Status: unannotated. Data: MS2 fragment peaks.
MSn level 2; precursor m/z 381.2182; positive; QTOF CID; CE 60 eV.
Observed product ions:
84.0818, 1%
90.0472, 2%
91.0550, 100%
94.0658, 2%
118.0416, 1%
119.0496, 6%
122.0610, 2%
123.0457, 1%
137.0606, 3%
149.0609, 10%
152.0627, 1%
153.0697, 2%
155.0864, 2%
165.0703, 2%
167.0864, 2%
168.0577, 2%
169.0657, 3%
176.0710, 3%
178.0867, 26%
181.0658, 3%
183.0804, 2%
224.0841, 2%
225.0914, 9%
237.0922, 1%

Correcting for [M+H]+, the parent compound comes out at 381.2182 - 1.0073 = 380.2109 Da.
Formula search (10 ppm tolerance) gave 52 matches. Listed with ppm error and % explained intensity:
C16H28N8OS +0.6 ppm, 96%
C23H28N2O3 +2.4 ppm, 100%
C18H29ClN6O +4.7 ppm, 93%
C17H29N6O2P +5.2 ppm, 97%
The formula C23H28N2O3 best accounts for the observed fragments, at +2.4 ppm and RDBE 11.
Peak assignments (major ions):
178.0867 C10H12NO2+, loss of C13H17NO
176.0710 C10H10NO2+, loss of C13H19NO
149.0609 C9H9O2+, loss of C14H20N2O
137.0606 C8H9O2+, loss of C15H20N2O
119.0496 C8H7O+, loss of C15H22N2O2
91.0550 C7H7+, loss of C16H22N2O3; benzyl/tropylium
Explained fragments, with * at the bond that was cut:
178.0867 *N(C)Cc1ccc2c(c1)OCCO2
176.0710 *N(C)Cc1ccc2c(c1)OCCO2
149.0609 *Cc1ccc2c(c1)OCCO2
137.0606 *c1ccc2c(c1)OCCO2
Candidate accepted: CN(Cc1ccc2c(c1)OCCO2)C(=O)c1ccc(CN2CCCCC2)cc1, C23H28N2O3.
